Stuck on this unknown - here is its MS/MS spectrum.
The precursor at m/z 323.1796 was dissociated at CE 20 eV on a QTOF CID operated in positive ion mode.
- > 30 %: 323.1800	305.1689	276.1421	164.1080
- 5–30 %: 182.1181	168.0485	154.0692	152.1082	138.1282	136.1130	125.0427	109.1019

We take [M+H]+, so the intact neutral weighs 323.1796 - 1.0073 = 322.1723 Da.
With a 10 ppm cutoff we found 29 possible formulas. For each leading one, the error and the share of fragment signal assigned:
C14H27FN2O3S -1.0 ppm, 61%
C17H26N2O2S +2.6 ppm, 100%
C14H24F2N2O4 +5.9 ppm, 77%
C10H23FN8OS +7.3 ppm, 100%
C17H23FN2O3 +9.5 ppm, 84%
Tied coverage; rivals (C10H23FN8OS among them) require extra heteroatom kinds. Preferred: C17H26N2O2S, +2.6 ppm, RDBE 6.
Observed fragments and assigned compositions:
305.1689 C17H25N2OS+, loss of water (H2O)
276.1421 C16H22NOS+, loss of CH5NO
164.1080 C10H14NO+, loss of C7H13NOS
154.0692 C8H12NS+, loss of C9H15NO2
125.0427 C7H9S+, loss of C10H18N2O2
Explained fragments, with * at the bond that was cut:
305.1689 *C1(C2(C(=O)NC(C)Cc3cccs3)CCC2)CCNCC1
164.1080 *C(=O)C1(C2(*)CCNCC2)CCC1
125.0427 *C(C)Cc1cccs1
The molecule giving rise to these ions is CC(Cc1cccs1)NC(=O)C1(C2(O)CCNCC2)CCC1 (C17H26N2O2S).
